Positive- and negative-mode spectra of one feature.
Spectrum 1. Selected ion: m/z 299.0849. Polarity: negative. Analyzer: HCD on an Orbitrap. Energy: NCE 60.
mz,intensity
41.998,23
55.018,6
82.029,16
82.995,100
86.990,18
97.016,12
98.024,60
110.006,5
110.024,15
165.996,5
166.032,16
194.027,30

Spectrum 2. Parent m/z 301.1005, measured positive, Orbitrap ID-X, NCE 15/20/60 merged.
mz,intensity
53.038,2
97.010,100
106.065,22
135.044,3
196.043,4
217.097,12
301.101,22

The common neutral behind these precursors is 300.0922 from 299.0849 as [M-H]-, 300.0932 from 301.1005 as [M+H]+.
- Elemental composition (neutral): C16H16N2O2S
- Peak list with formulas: from the [M-H]- precursor, 194.027 C9H8NO2S-; 166.032 C8H8NOS-; 98.024 C4H4NO2-; 82.995 C4H3S-; 41.998 CNO-
- SMILES: O=C(NCc1cccs1)C1CC(=O)N(c2ccccc2)C1
